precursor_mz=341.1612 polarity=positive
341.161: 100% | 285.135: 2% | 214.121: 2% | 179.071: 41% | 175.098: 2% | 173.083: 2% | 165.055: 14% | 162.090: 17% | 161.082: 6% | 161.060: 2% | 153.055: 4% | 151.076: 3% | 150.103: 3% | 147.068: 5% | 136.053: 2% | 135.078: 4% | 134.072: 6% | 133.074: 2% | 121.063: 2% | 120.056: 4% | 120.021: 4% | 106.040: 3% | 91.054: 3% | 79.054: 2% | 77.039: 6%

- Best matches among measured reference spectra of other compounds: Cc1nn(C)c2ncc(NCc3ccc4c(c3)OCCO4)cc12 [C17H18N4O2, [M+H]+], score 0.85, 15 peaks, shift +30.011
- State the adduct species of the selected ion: [M+H]+
- Exact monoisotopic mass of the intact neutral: 340.1535
- So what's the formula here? C18H20N4O3
- Fragment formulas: 179.071 C10H11O3+, 165.055 C9H9O3+, 162.090 C10H12NO+
- What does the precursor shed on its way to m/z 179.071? C8H10N4
- Which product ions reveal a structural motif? 91.054 = benzyl/tropylium, 77.039 = phenyl
- Structure, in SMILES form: COc1cc(CNc2cnc3c(c2)c(C)nn3C)cc2c1OCCO2
- Instrument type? Bruker timsTOF Pro 2
- Which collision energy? stepped 20/40/60 eV
- Collision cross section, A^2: 186.9
